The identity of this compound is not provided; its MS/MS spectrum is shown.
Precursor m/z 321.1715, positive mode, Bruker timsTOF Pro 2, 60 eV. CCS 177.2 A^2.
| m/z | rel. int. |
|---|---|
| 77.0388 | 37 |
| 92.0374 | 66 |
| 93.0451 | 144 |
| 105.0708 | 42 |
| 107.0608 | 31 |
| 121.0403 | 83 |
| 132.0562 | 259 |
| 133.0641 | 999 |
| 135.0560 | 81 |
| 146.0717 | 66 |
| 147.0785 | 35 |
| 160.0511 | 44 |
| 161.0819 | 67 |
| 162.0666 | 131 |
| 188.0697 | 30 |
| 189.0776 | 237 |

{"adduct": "[M+H]+", "neutral_mass": "320.1637", "precursor_ion": "C19H21N4O+", "fragments": "189.0776 C9H9N4O+, 162.0666 C8H8N3O+, 161.0819 C8H9N4+, 133.0641 C9H9O+, 132.0562 C7H6N3+", "diagnostic_ions": "77.0388 = phenyl", "formula": "C19H20N4O", "rdbe": "12", "groups": "amide, benzene ring, pyridine, imidazole", "smiles": "C=CCN(CCc1ccccc1)C(=O)c1cnc2[nH]c(C)nc2c1", "name": "2-methyl-N-(2-phenylethyl)-N-(prop-2-en-1-yl)-3H-imidazo[4,5-b]pyridine-6-carboxamide"}
